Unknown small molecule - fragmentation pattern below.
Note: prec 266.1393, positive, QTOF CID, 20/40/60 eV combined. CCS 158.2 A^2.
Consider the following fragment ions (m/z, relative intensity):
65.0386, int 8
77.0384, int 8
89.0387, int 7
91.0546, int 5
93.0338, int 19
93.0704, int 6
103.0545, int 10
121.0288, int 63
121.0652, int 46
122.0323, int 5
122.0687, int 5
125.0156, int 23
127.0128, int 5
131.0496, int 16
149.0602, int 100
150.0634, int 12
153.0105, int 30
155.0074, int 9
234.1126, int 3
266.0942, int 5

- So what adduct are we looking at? [M+H]+
- Which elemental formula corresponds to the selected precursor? C14H20NO4+
- Empirical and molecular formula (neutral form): C14H19NO4
- How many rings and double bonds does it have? 6
- Proposed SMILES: CCOc1ccccc1C(=O)NC(C)CC(=O)OC
